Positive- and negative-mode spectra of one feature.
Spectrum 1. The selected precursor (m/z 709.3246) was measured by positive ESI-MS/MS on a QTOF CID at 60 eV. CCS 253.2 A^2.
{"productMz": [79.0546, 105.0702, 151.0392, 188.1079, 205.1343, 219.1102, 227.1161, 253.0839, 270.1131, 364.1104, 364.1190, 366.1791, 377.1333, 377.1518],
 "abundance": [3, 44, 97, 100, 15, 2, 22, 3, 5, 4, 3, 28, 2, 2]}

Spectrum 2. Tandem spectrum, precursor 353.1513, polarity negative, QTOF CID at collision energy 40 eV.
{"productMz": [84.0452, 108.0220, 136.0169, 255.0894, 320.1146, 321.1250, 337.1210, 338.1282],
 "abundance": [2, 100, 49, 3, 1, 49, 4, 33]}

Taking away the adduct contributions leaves 354.1587 from 709.3246 as [2M+H]+, 354.1586 from 353.1513 as [M-H]-.
1. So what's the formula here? C20H22N2O4
2. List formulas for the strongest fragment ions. from the [2M+H]+ precursor, 227.1161 C14H15N2O+; 205.1343 C12H17N2O+; 188.1079 C12H14NO+; 151.0392 C8H7O3+; 105.0702 C8H9+
3. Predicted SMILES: COc1cccc(C(=O)NCc2cccc(CN3CCCC3=O)c2)c1O
4. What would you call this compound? 2-hydroxy-3-methoxy-N-({3-[(2-oxopyrrolidin-1-yl)methyl]phenyl}methyl)benzamide
